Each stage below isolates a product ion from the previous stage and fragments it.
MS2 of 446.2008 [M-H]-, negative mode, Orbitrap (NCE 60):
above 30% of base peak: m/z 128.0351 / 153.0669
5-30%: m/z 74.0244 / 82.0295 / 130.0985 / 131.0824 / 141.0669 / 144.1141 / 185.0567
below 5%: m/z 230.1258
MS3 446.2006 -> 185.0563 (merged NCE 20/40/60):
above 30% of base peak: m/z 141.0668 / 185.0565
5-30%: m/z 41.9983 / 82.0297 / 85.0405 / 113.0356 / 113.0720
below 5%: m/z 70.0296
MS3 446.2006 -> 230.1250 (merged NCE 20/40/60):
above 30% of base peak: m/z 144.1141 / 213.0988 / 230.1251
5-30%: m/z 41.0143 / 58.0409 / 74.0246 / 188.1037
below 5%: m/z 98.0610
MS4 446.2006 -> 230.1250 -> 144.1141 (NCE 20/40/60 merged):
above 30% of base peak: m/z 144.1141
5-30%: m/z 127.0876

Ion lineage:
C16H28N7O8- -(C9H19N5O4)-> C7H9N2O4-
1. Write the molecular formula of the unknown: C16H29N7O8
2. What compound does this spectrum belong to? Arg-gly-glu-ser
3. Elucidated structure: N(CCCC(N)C(=O)NCC(=O)NC(CCC(=O)O)C(=O)NC(CO)C(=O)O)=C(N)N
